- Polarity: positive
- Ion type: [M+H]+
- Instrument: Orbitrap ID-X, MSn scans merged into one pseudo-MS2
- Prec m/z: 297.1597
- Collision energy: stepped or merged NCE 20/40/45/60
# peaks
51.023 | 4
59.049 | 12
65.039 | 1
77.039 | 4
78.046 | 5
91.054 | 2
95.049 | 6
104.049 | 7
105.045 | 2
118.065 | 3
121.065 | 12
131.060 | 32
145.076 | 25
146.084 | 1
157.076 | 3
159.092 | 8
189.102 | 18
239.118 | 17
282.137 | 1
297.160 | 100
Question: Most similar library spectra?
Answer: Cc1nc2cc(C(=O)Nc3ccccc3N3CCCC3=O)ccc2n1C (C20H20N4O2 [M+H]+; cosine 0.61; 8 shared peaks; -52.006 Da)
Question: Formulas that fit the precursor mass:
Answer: C18H20N2O2 (-0.2 ppm), C8H18F2N8O2 (+1.2 ppm), C11H20N8S (-2.5 ppm), C13H21ClN6 (+2.7 ppm); 12 CHNOPSFCl formulas within 5 ppm
Question: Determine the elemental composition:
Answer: C18H20N2O2
Question: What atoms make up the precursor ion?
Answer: C18H21N2O2+
Question: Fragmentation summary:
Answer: 189.102 C11H13N2O+; 145.076 C9H9N2+; 131.060 C8H7N2+
Question: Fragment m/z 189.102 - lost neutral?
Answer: C7H8O
Question: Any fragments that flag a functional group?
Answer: 121.065 = methoxybenzyl; 77.039 = phenyl
Question: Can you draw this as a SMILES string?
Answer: COCCn1c(Cc2ccc(OC)cc2)nc2ccccc21
